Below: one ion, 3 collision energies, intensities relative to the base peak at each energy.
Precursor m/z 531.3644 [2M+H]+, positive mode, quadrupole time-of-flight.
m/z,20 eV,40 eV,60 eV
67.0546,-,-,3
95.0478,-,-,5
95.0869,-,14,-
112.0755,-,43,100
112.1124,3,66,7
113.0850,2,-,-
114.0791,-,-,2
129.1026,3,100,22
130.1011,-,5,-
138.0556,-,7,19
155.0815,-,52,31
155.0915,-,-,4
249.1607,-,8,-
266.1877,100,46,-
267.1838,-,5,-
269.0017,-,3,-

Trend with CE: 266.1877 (C14H24N3O2+) dominant early, 112.0755 (C6H10NO+) dominant late.
Assign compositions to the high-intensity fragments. 266.1877 C14H24N3O2+, 155.0815 C7H11N2O2+, 138.0556 C7H8NO2+, 129.1026 C6H13N2O+, 112.1124 C7H14N+, 112.0755 C6H10NO+, 95.0869 C7H11+
So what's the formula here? C14H23N3O2
What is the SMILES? NC(=O)C1CCC(NC(=O)NC2CC3CCCC32)C1
Identify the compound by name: rac-(1R,3S)-3-[({bicyclo[3.2.0]heptan-6-yl}carbamoyl)amino]cyclopentane-1-carboxamide
